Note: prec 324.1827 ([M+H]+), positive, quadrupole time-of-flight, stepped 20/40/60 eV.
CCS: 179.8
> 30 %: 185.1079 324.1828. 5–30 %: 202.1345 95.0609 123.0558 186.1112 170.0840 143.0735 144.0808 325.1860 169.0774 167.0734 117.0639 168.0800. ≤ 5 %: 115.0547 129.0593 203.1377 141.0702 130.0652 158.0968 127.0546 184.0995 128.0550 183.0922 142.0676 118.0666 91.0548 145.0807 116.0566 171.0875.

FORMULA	C18H21N5O
SMILES	Cc1cc(C)n(-c2ccccc2CNC(=O)Cc2cc(C)[nH]n2)n1
NAME	N-{[2-(3,5-dimethyl-1H-pyrazol-1-yl)phenyl]methyl}-2-(5-methyl-1H-pyrazol-3-yl)acetamide
